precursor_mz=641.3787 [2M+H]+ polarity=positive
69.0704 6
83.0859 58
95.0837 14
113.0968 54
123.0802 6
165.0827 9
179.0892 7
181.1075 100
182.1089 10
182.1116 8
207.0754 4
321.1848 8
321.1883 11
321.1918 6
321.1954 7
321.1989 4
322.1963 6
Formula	C16H24N4O3
Smiles	CC(C)C1CCOC1C(=O)N1CCN(c2ccc(=O)[nH]n2)CC1
Instrument	Bruker timsTOF Pro 2
Collision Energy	60 eV
Ccs	243.4
